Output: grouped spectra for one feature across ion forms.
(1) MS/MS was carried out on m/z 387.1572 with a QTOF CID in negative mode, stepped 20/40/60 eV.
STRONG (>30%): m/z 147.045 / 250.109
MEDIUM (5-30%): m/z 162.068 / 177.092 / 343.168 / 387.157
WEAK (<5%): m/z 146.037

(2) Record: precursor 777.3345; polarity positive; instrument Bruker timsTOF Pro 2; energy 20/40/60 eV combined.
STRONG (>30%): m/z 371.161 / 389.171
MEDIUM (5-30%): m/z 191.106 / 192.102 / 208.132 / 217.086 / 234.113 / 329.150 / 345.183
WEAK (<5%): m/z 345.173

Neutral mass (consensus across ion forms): 388.1645 from 387.1572 as [M-H]-, 388.1636 from 777.3345 as [2M+H]+
Formula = C20H24N2O6
Fragments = from the [M-H]- precursor, 343.168 C19H23N2O4-, 250.109 C13H16NO4-, 177.092 C11H13O2-, 162.068 C10H10O2-, 147.045 C9H7O2-
Smiles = COc1cc2c(cc1OC)C(CC(=O)O)N(C(=O)Cc1c(C)noc1C)CC2
